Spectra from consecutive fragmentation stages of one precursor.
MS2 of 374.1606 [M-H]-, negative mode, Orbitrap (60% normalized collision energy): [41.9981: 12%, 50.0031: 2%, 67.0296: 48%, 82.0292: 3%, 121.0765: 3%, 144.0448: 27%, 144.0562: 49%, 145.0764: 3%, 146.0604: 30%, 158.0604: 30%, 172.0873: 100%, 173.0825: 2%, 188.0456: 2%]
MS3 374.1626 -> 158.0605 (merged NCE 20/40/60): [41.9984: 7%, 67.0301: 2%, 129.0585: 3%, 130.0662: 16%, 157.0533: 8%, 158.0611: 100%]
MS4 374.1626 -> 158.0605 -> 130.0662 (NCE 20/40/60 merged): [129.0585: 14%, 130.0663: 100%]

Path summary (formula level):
C21H20N5O2- -(C11H12N4O)-> C10H8NO- -(CO)-> C9H8N-
Which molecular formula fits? C21H21N5O2. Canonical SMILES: O=C(CCC1Cc2ccccc2NC1=O)NCc1ccc(-n2ccnc2)nc1.
